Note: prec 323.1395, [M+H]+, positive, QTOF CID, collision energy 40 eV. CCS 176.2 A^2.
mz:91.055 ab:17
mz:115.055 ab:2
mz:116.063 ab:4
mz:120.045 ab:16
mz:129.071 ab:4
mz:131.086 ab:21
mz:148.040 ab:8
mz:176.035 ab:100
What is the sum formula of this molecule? C19H18N2O3
Assigned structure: CC1Cc2ccccc2CN1C(=O)c1cccc2c1oc(=O)n2C
